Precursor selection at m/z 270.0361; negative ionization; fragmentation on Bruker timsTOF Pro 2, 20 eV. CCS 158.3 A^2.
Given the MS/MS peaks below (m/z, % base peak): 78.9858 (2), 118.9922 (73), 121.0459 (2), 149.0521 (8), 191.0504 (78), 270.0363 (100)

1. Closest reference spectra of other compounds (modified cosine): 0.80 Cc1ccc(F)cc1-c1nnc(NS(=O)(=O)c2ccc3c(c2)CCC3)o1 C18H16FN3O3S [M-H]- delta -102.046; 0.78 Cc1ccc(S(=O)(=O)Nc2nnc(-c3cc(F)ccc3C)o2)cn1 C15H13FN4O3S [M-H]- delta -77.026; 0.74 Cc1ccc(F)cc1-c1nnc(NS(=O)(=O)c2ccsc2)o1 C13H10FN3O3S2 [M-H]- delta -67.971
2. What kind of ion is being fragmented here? [M-H]-
3. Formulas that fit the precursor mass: C10H10FN3O3S (+2.5 ppm), C18H9NS (-8.1 ppm), C12H11ClFNO3 (+8.2 ppm); 36 CHNOPSFCl formulas within 10 ppm
4. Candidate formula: C10H10FN3O3S
5. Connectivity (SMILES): Cc1ccc(F)cc1-c1nnc(NS(C)(=O)=O)o1
